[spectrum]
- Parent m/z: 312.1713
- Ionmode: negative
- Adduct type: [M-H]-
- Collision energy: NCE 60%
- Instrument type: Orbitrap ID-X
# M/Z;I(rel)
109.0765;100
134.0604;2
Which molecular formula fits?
C18H23N3O2
Which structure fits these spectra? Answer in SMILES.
CC(=O)c1ccc(NC(=O)C(C)Cn2nc(C)c(C)c2C)cc1
